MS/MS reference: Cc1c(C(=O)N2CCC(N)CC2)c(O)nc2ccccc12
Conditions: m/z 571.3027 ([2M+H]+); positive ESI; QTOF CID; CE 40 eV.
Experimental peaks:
#m/z	rel_int	ion
101.1083	25	C5H13N2+
186.0560	186	C11H8NO2+
269.1287	79	C16H17N2O2+
286.1555	999	C16H20N3O2+
